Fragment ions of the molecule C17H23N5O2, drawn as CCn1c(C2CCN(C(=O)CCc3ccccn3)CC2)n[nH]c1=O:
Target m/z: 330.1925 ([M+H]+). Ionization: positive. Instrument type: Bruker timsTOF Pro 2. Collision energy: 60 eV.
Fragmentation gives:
77.0391	2	C6H5+
78.0340	16	C5H4N+
106.0656	100	C7H8N+
134.0610	26	C8H8NO+
Ion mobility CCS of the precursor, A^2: 182.2
